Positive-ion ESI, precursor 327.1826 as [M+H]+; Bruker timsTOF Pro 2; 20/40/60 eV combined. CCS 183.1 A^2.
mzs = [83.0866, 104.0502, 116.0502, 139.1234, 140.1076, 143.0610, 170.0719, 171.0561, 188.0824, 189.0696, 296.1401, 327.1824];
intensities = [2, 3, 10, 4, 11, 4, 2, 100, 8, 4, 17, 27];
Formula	C18H22N4O2
Smiles	CNC(=O)C1CCC(NC(=O)c2cn(-c3ccccc3)cn2)CC1
